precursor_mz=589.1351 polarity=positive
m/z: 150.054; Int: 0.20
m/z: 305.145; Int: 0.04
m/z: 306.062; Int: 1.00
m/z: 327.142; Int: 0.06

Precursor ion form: [2M+Na]+. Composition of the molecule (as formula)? C12H14ClN3O3. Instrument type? Bruker timsTOF Pro 2. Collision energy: 40 eV. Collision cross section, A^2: 230.1.
